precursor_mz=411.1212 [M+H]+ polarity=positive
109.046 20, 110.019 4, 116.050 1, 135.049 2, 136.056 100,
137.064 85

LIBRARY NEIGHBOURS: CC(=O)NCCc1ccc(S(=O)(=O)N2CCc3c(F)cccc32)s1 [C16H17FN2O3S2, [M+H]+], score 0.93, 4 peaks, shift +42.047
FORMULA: C19H23FN2O3S2
DIAGNOSTIC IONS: 109.046 = fluorobenzyl
SMILES: CC(C)(C)C(=O)NCCc1ccc(S(=O)(=O)N2CCc3cc(F)ccc32)s1
NAME: N-(2-{5-[(5-fluoro-2,3-dihydro-1H-indol-1-yl)sulfonyl]thiophen-2-yl}ethyl)-2,2-dimethylpropanamide
INSTRUMENT: Bruker timsTOF Pro 2
COLLISION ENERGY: 60 eV
CCS: 198.5
